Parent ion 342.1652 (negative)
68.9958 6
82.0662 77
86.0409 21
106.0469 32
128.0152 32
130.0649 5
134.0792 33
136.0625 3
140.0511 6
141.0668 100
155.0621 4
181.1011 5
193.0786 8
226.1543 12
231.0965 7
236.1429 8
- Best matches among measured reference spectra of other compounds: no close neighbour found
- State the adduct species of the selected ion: [M+HCOO]-
- State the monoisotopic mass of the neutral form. 297.1664
- Formula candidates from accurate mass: C12H22F3N3O2 (+2.0 ppm), C10H19N9O2 (+2.8 ppm), C14H23N3O4 (-6.3 ppm), C14H29ClFNS (-7.8 ppm); 16 CHNOPSFCl formulas within 10 ppm
- Provide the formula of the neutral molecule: C12H22F3N3O2
- Deduce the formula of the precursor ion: C13H23F3N3O4-
- Annotate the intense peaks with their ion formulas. 226.1543 C9H19F3N3-; 155.0621 C7H8FN2O-; 141.0668 C6H9N2O2-; 134.0792 C6H10F2N-; 106.0469 C4H6F2N-; 82.0662 C5H8N-; 68.9958 CF3-
- Enter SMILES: CCC(C)C(NC(=O)NC(C)C(=O)N(C)C)C(F)(F)F
- What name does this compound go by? (2S)-N,N-dimethyl-2-{[(1,1,1-trifluoro-3-methylpentan-2-yl)carbamoyl]amino}propanamide
- Which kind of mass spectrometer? Bruker timsTOF Pro 2
- Which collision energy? 40 eV
- CCS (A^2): 172.2
